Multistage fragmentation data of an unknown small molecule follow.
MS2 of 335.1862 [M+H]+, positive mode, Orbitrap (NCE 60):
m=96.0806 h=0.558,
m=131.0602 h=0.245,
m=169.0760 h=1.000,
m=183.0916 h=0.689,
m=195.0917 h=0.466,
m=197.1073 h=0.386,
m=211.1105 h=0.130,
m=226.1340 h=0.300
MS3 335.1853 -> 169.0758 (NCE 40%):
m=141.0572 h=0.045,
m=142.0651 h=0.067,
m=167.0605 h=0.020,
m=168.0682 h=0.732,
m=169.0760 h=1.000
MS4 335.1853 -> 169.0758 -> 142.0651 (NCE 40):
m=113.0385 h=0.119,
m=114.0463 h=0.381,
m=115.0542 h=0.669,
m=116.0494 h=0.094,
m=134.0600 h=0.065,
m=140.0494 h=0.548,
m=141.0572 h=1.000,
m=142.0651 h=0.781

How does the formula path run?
C20H23N4O+ -(C9H14N2O)-> C11H9N2+ -(CHN)-> C10H8N+
Empirical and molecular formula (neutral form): C20H22N4O
Predicted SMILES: c1cnc2nc(C3CCN(Cc4cc(C5CC5)on4)CC3)ccc2c1
